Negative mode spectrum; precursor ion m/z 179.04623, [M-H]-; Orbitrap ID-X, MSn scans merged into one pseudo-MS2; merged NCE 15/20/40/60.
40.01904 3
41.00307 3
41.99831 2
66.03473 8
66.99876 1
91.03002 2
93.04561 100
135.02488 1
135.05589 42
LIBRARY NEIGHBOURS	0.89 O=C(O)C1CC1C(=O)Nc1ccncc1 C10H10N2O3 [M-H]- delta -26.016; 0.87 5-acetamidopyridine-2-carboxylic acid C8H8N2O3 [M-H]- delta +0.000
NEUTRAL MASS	180.0535
FORMULA	C8H8N2O3
NEUTRAL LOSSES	CO2 (carbon dioxide) to 135.05589
NAME	6-Acetamidopicolinic acid
SMILES	CC(=O)Nc1cccc(C(=O)O)n1
